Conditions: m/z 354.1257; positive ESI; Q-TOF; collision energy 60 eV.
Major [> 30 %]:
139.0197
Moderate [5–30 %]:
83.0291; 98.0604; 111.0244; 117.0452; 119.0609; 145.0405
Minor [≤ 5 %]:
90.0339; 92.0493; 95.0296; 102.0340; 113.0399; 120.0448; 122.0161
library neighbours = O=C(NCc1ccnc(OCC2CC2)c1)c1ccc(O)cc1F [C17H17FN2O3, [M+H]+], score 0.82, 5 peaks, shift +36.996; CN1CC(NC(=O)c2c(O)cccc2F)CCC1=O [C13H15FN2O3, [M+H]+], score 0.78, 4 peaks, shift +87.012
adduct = [M+H]+
neutral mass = 353.1176
formula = C19H16FN3O3
smiles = CCc1cc(=O)[nH]c(-c2cccc(NC(=O)c3ccc(O)cc3F)c2)n1
